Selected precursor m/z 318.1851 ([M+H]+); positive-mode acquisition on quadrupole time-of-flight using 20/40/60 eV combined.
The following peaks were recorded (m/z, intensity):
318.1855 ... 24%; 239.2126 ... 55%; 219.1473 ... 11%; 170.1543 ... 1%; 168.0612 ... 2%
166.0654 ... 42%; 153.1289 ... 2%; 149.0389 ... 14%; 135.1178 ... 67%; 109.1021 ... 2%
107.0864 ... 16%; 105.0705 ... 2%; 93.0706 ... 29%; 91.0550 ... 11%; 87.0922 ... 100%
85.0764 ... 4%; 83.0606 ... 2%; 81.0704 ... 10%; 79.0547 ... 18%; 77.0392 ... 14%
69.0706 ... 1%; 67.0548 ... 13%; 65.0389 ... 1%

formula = C14H27N3O3S
groups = amide, sulfonamide, piperazine
smiles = O=S(N)(=O)N1CCN(C(=O)CCCC2CCCCC2)CC1
